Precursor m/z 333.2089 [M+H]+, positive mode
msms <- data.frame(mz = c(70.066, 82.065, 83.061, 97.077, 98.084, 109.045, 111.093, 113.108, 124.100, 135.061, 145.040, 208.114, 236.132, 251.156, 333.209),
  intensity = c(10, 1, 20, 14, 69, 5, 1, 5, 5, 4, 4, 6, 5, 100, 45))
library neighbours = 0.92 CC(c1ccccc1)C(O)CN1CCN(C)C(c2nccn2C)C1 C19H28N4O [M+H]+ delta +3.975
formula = C18H25FN4O
precursor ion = C18H26FN4O+
fragments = 251.156 C14H20FN2O+; 98.084 C5H10N2+; 97.077 C5H9N2+; 83.061 C4H7N2+; 70.066 C4H8N+
diagnostic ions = 109.045 = fluorobenzyl
groups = alcohol, tertiary amine, benzene ring, piperazine, imidazole, aryl fluoride
smiles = CN1CCN(CC(O)Cc2ccc(F)cc2)CC1c1nccn1C
instrument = Bruker timsTOF Pro 2
collision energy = stepped 20/40/60 eV
ccs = 180.0
